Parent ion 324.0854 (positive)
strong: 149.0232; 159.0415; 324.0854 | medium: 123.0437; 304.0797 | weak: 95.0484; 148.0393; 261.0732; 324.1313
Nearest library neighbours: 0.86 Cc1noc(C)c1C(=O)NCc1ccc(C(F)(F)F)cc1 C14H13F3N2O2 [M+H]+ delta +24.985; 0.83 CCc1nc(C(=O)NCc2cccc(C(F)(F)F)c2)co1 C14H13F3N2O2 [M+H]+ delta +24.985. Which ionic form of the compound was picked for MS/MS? [M+H]+. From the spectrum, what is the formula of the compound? C16H12F3NO3. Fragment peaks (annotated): 159.0415 C8H6F3+, 149.0232 C8H5O3+, 148.0393 C8H6NO2+, 123.0437 C7H7O2+, 95.0484 C6H7O+. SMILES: O=C(NCc1cccc(C(F)(F)F)c1)c1ccc2c(c1)OCO2. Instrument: Orbitrap ID-X. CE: 30% (normalized).
